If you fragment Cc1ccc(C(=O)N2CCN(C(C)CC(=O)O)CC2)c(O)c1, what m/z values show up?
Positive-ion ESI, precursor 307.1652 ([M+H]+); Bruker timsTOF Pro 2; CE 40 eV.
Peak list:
>30% | 135.045, 113.108
5-30% | 173.129, 107.050, 77.039
<5% | 87.092, 79.055, 84.081
